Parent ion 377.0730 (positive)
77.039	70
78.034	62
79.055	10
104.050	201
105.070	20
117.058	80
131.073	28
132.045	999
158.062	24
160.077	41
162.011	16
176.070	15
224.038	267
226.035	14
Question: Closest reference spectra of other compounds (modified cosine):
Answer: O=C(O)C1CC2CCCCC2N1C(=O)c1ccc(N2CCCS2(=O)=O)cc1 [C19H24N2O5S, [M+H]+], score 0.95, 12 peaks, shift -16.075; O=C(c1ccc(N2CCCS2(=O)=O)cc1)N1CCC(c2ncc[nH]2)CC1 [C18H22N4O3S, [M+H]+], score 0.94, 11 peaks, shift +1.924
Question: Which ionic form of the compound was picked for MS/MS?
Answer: [M+H]+
Question: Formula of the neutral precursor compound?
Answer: C18H17ClN2O3S
Question: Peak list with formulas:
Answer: 224.038 C10H10NO3S+, 132.045 C8H6NO+, 104.050 C7H6N+
Question: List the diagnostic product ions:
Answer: 77.039 = phenyl
Question: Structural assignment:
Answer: O=C(c1ccc(N2CCCS2(=O)=O)cc1)N1CCc2c(Cl)cccc21
Question: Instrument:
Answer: Bruker timsTOF Pro 2
Question: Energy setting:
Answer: 60 eV
Question: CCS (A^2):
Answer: 190.1
